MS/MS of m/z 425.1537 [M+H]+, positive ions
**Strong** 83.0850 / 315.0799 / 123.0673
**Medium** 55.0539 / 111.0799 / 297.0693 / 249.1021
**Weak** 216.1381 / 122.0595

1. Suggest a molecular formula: C23H24N2O4S
2. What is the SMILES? COc1ccc(N(C(=O)C2CCCCC2)S(=O)(=O)c2cccc3cccnc23)cc1
3. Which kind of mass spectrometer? Orbitrap ID-X
4. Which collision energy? 30% (normalized)
